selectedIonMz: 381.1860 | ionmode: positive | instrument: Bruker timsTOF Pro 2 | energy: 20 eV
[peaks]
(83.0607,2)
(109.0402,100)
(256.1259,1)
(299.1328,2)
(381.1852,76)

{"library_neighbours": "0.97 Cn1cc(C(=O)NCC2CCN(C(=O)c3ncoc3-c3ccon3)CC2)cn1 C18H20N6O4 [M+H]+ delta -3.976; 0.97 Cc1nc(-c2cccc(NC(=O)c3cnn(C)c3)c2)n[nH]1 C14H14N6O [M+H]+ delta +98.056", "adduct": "[M+H]+", "formula": "C17H22F2N6O2", "fragments": "109.0402 C5H5N2O+", "groups": "amide; piperidine; pyrazole", "smiles": "Cn1cc(C(=O)NCC2CCN(C(=O)c3ccnn3CC(F)F)CC2)cn1"}
